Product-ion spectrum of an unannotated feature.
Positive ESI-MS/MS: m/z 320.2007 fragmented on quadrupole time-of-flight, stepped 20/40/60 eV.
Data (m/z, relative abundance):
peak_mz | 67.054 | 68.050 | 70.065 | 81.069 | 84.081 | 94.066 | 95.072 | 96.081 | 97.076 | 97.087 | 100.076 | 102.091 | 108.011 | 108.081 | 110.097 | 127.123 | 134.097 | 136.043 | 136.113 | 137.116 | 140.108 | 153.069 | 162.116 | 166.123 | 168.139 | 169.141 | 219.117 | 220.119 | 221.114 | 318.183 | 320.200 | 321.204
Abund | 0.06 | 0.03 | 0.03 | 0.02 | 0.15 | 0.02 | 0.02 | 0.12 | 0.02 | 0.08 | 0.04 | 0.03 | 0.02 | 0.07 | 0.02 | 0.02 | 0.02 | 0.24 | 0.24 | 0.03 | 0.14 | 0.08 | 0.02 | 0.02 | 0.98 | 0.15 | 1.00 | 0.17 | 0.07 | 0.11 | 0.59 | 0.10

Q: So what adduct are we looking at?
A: [M+H]+
Q: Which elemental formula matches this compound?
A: C14H29N3O3S
Q: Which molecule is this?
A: N-(2-{[(1R,2S)-2-(3-methoxypyrrolidin-1-yl)cyclopentyl]amino}ethyl)ethane-1-sulfonamide
Q: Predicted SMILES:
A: CCS(=O)(=O)NCCNC1CCCC1N1CCC(OC)C1
